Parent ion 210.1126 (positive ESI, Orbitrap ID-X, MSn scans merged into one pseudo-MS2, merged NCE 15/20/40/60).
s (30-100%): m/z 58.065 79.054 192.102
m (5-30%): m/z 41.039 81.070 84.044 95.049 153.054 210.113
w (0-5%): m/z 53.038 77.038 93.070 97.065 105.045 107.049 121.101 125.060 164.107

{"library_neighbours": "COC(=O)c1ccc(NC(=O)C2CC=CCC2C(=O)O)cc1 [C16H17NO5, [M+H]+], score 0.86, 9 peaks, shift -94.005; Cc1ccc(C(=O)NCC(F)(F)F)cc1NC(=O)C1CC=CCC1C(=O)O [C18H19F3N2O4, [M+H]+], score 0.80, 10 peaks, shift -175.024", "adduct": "[M+H]+", "formula": "C11H15NO3", "fragments": "192.102 C11H14NO2+; 81.070 C6H9+; 79.054 C6H7+; 58.065 C3H8N+; 41.039 C3H5+", "name": "6-(cyclopropylcarbamoyl)cyclohex-3-ene-1-carboxylic Acid", "smiles": "O=C(O)C1CC=CCC1C(=O)NC1CC1"}
